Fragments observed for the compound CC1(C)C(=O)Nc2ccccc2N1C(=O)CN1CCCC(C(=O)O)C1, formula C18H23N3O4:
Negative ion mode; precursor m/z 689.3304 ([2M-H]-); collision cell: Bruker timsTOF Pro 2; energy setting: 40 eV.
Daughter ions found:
344.1630, 100 [C18H22N3O4-] / 168.0669, 89 [C8H10NO3-] / 140.0716, 78 [C7H10NO2-] / 124.0763, 18 [C7H10NO-] / 175.0874, 16 [C10H11N2O-]
